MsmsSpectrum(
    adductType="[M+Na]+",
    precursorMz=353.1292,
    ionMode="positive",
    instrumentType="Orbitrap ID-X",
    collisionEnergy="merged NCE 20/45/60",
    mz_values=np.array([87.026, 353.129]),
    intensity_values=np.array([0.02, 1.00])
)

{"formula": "C18H22N2O2S", "smiles": "CCCN(CCC)C(=O)c1ccccc1NC(=O)c1cccs1"}
